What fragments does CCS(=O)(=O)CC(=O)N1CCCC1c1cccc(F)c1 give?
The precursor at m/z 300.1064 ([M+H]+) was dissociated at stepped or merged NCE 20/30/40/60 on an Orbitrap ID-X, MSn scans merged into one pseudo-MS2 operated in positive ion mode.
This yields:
57.0135(7); 59.0291(2); 63.0229(3); 83.0291(14); 109.0447(63) C7H6F+; 128.0620(8) C10H8+; 129.0698(7) C10H9+; 133.0448(7) C9H6F+; 134.0525(7) C9H7F+; 147.0603(4) C10H8F+; 149.0760(100) C10H10F+; 152.0374(17) C4H10NO3S+; 164.0375(11) C5H10NO3S+; 300.1065(16) C14H19FNO3S+
